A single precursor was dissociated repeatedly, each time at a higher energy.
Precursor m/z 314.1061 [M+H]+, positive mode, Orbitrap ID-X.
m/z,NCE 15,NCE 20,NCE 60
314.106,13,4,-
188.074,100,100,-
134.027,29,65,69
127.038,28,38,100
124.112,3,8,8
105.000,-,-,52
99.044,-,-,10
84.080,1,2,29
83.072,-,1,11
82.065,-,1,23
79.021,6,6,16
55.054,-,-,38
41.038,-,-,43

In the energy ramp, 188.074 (C8H14NO2S+) starts as the base peak and 127.038 (C6H7O3+) ends as it.
{"fragments": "188.074 C8H14NO2S+; 134.027 C4H8NO2S+; 127.038 C6H7O3+; 105.000 C3H5O2S+; 99.044 C5H7O2+; 84.080 C5H10N+; 83.072 C5H9N+; 82.065 C5H8N+", "formula": "C14H19NO5S", "smiles": "Cc1cc(OC2CCN(S(=O)(=O)C3CC3)CC2)cc(=O)o1"}
